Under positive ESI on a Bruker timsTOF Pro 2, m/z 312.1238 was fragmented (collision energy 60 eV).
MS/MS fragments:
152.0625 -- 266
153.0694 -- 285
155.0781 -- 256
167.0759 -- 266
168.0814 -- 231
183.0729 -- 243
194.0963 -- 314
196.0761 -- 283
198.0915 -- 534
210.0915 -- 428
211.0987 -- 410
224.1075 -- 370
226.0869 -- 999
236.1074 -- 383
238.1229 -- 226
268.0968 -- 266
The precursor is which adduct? [M+H]+. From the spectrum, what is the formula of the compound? C18H17NO4. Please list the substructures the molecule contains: carboxylic acid; benzene ring; pyridine. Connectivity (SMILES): O=C(O)C1CCOC1c1cncc(-c2cccc3c2OCC3)c1.
